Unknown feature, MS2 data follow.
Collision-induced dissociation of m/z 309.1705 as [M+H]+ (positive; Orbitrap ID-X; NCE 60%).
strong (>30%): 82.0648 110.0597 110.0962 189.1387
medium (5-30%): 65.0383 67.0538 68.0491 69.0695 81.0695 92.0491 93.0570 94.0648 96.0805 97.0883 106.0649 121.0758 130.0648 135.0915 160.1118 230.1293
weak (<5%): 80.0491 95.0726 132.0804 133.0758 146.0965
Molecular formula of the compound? C18H20N4O
Functional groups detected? tertiary amine; nitrile; pyridine; piperidine
Tentative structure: N#Cc1ccnc(OCC2CCN(Cc3cccnc3)CC2)c1
